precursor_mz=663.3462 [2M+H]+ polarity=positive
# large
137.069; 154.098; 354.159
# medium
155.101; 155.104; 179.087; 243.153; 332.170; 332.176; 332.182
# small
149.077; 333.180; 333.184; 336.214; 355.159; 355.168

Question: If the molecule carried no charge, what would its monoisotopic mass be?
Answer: 331.1696
Question: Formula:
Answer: C18H22FN3O2
Question: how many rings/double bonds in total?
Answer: 9
Question: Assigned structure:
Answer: CC(C)c1nc(C(=O)NC2(c3ccc(F)cc3)CCOCC2)c[nH]1
Question: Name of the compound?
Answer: N-[4-(4-fluorophenyl)oxan-4-yl]-2-(propan-2-yl)-1H-imidazole-4-carboxamide
Question: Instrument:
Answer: Bruker timsTOF Pro 2
Question: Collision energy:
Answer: stepped 20/40/60 eV
